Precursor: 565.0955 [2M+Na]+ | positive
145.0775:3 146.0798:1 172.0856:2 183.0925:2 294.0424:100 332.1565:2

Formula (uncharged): C12H9N5OS
MS2 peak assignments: 294.0424 C12H9N5NaOS+
Instrument: Bruker timsTOF Pro 2
Energy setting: stepped 20/40/60 eV
Collision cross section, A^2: 225.8
